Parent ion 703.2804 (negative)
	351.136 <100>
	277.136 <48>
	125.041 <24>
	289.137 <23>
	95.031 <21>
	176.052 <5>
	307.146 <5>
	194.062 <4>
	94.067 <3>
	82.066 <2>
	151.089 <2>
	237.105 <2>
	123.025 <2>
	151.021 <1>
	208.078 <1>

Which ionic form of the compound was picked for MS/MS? [2M-H]-. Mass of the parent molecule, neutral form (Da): 352.1435. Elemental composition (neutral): C17H21FN2O5. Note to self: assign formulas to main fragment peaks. 351.136 C17H20FN2O5-, 307.146 C16H20FN2O3-, 194.062 C10H9FNO2-, 176.052 C10H7FNO-, 125.041 C7H6FO-. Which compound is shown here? 3-[4-(5-fluoro-2-methoxybenzoyl)piperazin-1-yl]oxolane-3-carboxylic acid. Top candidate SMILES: COc1ccc(F)cc1C(=O)N1CCN(C2(C(=O)O)CCOC2)CC1. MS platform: Bruker timsTOF Pro 2. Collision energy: 60 eV. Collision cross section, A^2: 259.8.
